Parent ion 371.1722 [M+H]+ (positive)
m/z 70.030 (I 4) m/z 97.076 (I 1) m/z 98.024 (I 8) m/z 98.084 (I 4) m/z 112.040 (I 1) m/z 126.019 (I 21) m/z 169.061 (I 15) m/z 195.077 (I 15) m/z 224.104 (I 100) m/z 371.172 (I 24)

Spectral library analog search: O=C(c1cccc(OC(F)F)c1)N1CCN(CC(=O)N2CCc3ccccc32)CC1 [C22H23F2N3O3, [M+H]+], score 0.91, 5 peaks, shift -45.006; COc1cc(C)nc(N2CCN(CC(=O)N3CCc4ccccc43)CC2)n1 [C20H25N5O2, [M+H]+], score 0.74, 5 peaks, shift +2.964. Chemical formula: C19H22N4O4. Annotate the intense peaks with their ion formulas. 224.104 C10H14N3O3+; 195.077 C9H11N2O3+; 169.061 C7H9N2O3+; 126.019 C5H4NO3+; 98.024 C4H4NO2+. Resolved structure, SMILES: c1cccc2c1CCN2C(=O)CN1CCN(C(=O)c2cc(OC)no2)CC1. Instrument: Bruker timsTOF Pro 2. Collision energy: stepped 20/40/60 eV. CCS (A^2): 197.0.
